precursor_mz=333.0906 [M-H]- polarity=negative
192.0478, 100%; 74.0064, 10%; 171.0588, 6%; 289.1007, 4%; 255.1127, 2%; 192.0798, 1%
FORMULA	C16H18N2O4S
CLASS	Organic acids and derivatives > Carboxylic acids and derivatives > Amino acids, peptides, and analogues
NP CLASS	Amino acids and Peptides / β-lactams / Penicillins
NAME	penicillin g
SMILES	CC1(C)SC2C(NC(=O)Cc3ccccc3)C(=O)N2C1C(=O)O
MAIN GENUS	Penicillium
INSTRUMENT	Orbitrap ID-X
COLLISION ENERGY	15% (normalized)
